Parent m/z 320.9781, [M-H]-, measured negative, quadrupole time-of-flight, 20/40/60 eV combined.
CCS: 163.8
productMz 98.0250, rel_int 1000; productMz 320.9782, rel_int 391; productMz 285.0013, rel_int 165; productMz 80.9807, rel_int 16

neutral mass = 321.9849
candidate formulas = C11H6F3O6P (-0.1 ppm), C9H3FN8OS2 (-0.5 ppm), C9H8F5O3PS (+0.6 ppm), C10H11ClN2O4S2 (+1.6 ppm), C6H10ClF2N4O3PS (-4.4 ppm); 98 CHNOPSFCl formulas within 10 ppm
formula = C10H11ClN2O4S2
precursor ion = C10H10ClN2O4S2-
rdbe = 6
smiles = O=C1CCC(=O)N1CCNS(=O)(=O)c1ccc(Cl)s1
